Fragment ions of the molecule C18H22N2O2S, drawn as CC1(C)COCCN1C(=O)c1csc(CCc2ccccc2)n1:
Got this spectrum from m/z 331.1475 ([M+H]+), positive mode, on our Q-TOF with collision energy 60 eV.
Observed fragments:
DOMINANT: 91.055 | INTERMEDIATE: 96.998,124.009,124.993,147.027,162.038,173.030,216.048
Ion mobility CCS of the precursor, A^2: 176.4
